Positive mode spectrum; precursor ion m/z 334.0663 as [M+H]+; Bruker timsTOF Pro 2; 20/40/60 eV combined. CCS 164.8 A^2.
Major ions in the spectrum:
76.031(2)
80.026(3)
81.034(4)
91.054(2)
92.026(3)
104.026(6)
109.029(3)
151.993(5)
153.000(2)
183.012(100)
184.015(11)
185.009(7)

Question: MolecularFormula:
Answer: C15H12FN3O3S
Question: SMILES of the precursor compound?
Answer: CS(=O)(=O)c1ccccc1C(=O)Nc1nc2c(F)cccc2[nH]1
